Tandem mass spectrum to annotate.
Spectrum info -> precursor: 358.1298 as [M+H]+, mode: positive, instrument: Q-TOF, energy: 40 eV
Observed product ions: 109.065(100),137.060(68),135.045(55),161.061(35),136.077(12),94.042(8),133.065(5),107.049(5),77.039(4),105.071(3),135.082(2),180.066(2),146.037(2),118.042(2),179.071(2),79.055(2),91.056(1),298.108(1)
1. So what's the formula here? C19H19NO6
2. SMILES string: c1ccc(C(CC(=O)O)NC(=O)C2COc3ccccc3O2)cc1OC
